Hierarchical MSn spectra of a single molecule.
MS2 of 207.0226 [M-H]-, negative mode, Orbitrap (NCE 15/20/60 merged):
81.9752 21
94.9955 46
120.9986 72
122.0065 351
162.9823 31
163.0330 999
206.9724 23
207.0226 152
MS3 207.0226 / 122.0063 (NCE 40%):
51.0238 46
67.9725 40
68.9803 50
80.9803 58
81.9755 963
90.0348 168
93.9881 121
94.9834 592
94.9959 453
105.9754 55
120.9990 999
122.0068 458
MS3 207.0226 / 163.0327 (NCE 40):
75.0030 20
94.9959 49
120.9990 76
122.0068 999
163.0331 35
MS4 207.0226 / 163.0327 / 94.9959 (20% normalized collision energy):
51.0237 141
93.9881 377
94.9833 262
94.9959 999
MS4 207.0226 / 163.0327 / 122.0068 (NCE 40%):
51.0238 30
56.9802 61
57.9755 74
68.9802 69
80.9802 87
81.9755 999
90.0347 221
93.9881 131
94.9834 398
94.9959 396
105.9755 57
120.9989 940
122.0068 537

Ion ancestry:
C9H7N2O2S-, minus CO2 gives C8H7N2S-, minus C2H3N gives C6H4NS-
Which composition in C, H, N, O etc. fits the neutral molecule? C9H8N2O2S
What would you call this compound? 4-(2-methyl-1,3-thiazol-4-yl)-1H-pyrrole-3-carboxylic acid
Structural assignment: Cc1nc(-c2c[nH]cc2C(=O)O)cs1
